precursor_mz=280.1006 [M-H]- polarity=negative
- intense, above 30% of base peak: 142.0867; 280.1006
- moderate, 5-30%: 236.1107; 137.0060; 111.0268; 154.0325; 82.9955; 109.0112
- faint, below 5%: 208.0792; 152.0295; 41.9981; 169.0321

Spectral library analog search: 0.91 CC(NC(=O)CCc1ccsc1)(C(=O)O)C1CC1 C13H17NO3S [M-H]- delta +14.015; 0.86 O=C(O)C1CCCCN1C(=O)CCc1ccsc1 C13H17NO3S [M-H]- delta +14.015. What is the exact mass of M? 281.1086. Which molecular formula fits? C14H19NO3S. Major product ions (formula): 236.1107 C13H18NOS-; 154.0325 C7H8NOS-; 142.0867 C7H12NO2-; 137.0060 C7H5OS-; 111.0268 C6H7S-. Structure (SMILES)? O=C(O)CC1CCN(C(=O)CCc2ccsc2)CC1. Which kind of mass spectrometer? Orbitrap ID-X. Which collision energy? NCE 30.
